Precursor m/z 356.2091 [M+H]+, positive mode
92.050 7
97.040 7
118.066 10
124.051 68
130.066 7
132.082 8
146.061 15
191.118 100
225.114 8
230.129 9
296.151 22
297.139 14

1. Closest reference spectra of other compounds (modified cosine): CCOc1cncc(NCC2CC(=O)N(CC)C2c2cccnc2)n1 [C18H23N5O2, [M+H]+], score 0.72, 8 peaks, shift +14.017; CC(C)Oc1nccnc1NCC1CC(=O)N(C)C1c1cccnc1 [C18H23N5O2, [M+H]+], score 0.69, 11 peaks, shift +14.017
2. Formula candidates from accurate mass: C14H28F3N5S (+0.2 ppm), C18H30ClN3O2 (-2.3 ppm), C19H25N5O2 (+2.8 ppm), C16H31F2NO3S (+7.2 ppm), C12H30N5O5P (+9.5 ppm); 33 CHNOPSFCl formulas within 10 ppm
3. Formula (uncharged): C19H25N5O2
4. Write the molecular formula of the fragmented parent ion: C19H26N5O2+
5. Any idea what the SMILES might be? CCN1C(=O)CC(CNc2nccnc2OC(C)C)C1c1cccnc1
6. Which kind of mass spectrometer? Bruker timsTOF Pro 2
7. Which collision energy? 40 eV
8. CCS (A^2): 190.1
